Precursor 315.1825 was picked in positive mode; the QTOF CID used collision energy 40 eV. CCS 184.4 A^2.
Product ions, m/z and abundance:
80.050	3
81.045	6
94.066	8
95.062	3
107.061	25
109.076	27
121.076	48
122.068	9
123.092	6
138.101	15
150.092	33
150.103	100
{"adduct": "[M+H]+", "formula": "C17H22N4O2", "smiles": "CCOc1ccc(NC(=O)CN2Cc3c[nH]nc3C(C)C2)cc1", "name": "N-(4-ethoxyphenyl)-2-{7-methyl-2H,4H,5H,6H,7H-pyrazolo[4,3-c]pyridin-5-yl}acetamide"}
